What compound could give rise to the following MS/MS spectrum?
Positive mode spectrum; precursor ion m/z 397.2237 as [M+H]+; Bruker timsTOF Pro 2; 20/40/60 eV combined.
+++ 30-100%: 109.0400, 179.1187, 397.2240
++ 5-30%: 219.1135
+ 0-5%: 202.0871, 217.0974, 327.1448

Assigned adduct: [M+H]+. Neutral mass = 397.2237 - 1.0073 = 396.2164 Da.
My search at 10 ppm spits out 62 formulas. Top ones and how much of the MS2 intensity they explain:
C22H28N4O3 +0.7 ppm, 100%
C17H29ClN8O +2.9 ppm, 100%
C16H29N8O2P +3.3 ppm, 100%
C20H33N2O4P -3.5 ppm, 100%
Tied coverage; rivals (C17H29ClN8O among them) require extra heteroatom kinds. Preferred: C22H28N4O3, +0.7 ppm, RDBE 11.
Breaking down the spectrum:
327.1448 C17H19N4O3+, loss of C5H10
219.1135 C12H15N2O2+, loss of C10H14N2O
179.1187 C10H15N2O+, loss of C12H14N2O2
109.0400 C5H5N2O+, loss of C17H24N2O2
Structural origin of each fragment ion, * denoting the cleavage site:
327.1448 *n1nc(C(=O)N2CCc3c(cccc3N3CCOC3=O)C2)cc1C
219.1135 *N1CCc2c(cccc2N2CCOC2=O)C1
179.1187 *C(=O)c1cc(C)n(C(CC)CC)n1
109.0400 *C(=O)c1cc(C)n(*)n1
So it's CCC(CC)n1nc(C(=O)N2CCc3c(cccc3N3CCOC3=O)C2)cc1C, which fits C22H28N4O3.
